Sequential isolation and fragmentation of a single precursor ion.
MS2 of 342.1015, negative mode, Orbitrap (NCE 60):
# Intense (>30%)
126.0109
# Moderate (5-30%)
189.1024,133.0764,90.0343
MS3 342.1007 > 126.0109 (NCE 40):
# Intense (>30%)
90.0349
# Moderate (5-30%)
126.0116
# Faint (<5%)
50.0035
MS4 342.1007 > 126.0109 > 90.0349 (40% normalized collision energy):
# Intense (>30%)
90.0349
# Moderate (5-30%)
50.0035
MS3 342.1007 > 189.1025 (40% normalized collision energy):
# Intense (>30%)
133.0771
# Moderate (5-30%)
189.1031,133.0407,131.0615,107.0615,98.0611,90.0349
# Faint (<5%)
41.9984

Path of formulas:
C18H17ClN3O2- -(C12H12N2O2)-> C6H5ClN- -(ClH)-> C6H4N-
C18H17ClN3O2- -(C7H4ClNO)-> C11H13N2O-
ADDUCT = [M-H]-
FORMULA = C18H18ClN3O2
SMILES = O=C(Nc1cccc(N2CCCCC2=O)c1)Nc1ccccc1Cl
